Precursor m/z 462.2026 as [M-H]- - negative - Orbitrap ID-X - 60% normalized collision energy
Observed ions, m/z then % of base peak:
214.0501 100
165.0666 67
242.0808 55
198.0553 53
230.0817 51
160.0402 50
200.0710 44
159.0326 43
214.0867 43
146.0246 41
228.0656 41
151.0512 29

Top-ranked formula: C26H29N3O5. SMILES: CC1(C)C=Cc2c(ccc3c2[N+]([O-])=C2C3(O)CC34NC(=O)C5(CCCN5C3=O)CC4C2(C)C)O1. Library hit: (-)-Notoamide U.
